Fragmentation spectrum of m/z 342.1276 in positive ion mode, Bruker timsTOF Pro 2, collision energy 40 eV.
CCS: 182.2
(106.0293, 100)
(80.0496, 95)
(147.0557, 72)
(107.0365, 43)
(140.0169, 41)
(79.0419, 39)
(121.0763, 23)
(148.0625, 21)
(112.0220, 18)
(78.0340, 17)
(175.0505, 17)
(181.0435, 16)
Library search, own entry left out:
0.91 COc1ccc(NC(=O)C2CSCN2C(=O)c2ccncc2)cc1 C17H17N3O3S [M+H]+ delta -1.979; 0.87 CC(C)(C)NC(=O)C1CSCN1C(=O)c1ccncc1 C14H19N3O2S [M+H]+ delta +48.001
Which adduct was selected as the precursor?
[M+H]+
Top-ranked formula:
C18H19N3O2S
Present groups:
amide; thioether; benzene ring; pyridine
What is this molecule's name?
N-(2,3-dimethylphenyl)-3-(pyridine-4-carbonyl)-1,3-thiazolidine-4-carboxamide
Elucidated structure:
Cc1cccc(NC(=O)C2CSCN2C(=O)c2ccncc2)c1C
